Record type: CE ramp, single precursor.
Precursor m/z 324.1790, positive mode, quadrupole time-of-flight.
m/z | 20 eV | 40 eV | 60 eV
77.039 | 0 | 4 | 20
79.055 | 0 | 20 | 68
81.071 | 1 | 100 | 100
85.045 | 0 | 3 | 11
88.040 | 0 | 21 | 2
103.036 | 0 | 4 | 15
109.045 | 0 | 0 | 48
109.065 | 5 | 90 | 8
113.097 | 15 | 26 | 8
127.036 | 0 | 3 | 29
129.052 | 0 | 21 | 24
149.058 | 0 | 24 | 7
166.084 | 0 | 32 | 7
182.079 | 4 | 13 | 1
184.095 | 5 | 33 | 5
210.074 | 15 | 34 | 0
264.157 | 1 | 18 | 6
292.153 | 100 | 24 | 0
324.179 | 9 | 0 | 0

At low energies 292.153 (C14H21F3NO2+) dominates the spectrum; 81.071 (C6H9+) does so at high energies.
adduct	[M+H]+
fragments	292.153 C14H21F3NO2+, 264.157 C13H21F3NO+, 210.074 C8H11F3NO2+, 184.095 C7H13F3NO+, 182.079 C7H11F3NO+, 166.084 C7H11F3N+, 149.058 C7H8F3+, 129.052 C4H8F3O+
formula	C15H24F3NO3
smiles	COC1(C(=O)N2CCCC(O)(C(F)(F)F)CC2)CCCCC1
